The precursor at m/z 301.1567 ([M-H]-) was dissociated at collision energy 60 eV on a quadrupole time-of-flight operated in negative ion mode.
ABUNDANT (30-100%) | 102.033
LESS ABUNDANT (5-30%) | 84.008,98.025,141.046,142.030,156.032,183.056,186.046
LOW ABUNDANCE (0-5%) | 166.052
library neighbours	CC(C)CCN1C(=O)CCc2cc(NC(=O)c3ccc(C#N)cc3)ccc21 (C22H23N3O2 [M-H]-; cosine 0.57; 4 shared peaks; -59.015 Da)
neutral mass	302.1630
formula	C17H22N2O3
precursor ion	C17H21N2O3-
name	3-cyano-N-[3-ethoxy-1-(hydroxymethyl)-2,2-dimethylcyclobutyl]benzamide
smiles	N(C(=O)c1cccc(C#N)c1)C1(CO)CC(OCC)C1(C)C
